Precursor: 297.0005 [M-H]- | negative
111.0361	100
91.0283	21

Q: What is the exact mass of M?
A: 298.0076
Q: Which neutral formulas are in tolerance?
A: C13H9Cl2FN2O (+0.6 ppm), C6H13F2O7PS (-3.3 ppm), C17H5F3S (+4.6 ppm), C7H3F5N6S (+5.9 ppm); 75 CHNOPSFCl formulas within 10 ppm
Q: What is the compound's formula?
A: C13H9Cl2FN2O
Q: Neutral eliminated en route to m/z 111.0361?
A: C8H4Cl2O
Q: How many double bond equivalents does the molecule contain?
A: 9
Q: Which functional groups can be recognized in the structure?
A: amide; benzene ring; pyridine; aryl fluoride; aryl chloride
Q: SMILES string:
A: O=C(Cc1ccc(Cl)cc1Cl)Nc1ccncc1F
Q: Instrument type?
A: Bruker timsTOF Pro 2
Q: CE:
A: 60 eV
Q: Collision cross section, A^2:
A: 163.8
